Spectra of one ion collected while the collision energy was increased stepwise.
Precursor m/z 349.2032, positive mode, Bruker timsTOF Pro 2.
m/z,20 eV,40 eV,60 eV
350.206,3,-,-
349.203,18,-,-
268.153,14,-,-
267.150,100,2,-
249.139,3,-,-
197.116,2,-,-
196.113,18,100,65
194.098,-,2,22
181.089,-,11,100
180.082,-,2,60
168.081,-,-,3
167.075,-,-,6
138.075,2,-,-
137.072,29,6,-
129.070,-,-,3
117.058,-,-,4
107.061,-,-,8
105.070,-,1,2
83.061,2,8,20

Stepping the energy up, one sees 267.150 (C17H19N2O+) lose its lead to 181.089 (C13H11N+).
Adduct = [M+H]+
Formula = C21H24N4O
Smiles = Cc1ccc(CC(NC(=O)CCn2cc(C)cn2)c2ccccn2)cc1
